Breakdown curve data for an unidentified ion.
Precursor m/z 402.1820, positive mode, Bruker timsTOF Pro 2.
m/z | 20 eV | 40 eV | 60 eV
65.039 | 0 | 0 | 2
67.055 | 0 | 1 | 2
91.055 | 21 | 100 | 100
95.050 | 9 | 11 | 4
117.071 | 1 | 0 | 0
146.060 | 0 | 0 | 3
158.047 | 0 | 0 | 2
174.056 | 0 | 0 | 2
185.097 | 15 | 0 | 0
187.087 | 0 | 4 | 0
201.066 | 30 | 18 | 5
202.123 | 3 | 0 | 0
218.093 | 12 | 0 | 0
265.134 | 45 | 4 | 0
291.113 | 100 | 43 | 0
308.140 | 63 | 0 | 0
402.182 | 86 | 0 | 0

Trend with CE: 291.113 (C18H15N2O2+) dominant early, 91.055 (C7H7+) dominant late.
Name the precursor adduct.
[M+H]+
Which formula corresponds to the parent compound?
C24H23N3O3
Proposed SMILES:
COc1ccc(-c2nn(Cc3ccccc3)cc2C(=O)NCCc2ccco2)cc1
